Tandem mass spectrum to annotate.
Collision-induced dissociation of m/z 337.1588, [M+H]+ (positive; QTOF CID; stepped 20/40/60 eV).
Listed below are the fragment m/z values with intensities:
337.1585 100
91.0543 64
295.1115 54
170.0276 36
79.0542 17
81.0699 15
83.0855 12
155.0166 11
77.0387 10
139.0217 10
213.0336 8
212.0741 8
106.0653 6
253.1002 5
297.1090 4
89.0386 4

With [M+H]+ as the ion type, we get M = 337.1588 - 1.0073 = 336.1515.
Filtering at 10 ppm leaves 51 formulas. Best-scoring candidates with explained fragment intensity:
C10H24N8OS2 +0.2 ppm, 95%
C17H24N2O3S +2.3 ppm, 98%
C12H25ClN6OS +4.8 ppm, 97%
C11H25N6O2PS +5.3 ppm, 95%
Since C17H24N2O3S explains more fragment intensity than any rival, it was chosen (+2.3 ppm, RDBE 7).
Identify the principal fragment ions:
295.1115 C14H19N2O3S+, loss of propene (C3H6)
170.0276 C7H8NO2S+, loss of C10H17NO
155.0166 C7H7O2S+, loss of C10H18N2O
91.0543 C7H7+, loss of C10H18N2O3S; benzyl/tropylium
83.0855 C6H11+, loss of C11H14N2O3S
81.0699 C6H9+, loss of C11H16N2O3S
79.0542 C6H7+, loss of C11H18N2O3S
Rough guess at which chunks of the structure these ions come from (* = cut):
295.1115 *NS(=O)(=O)c1cccc(CNC(=O)CC2C=CCC2)c1
155.0166 *Cc1cccc(S(*)(=O)=O)c1
91.0543 *Cc1cccc(*)c1
83.0855 *CC1C=CCC1
Our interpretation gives 2-(cyclopent-2-en-1-yl)-N-({3-[(propan-2-yl)sulfamoyl]phenyl}methyl)acetamide (C17H24N2O3S): CC(C)NS(=O)(=O)c1cccc(CNC(=O)CC2C=CCC2)c1
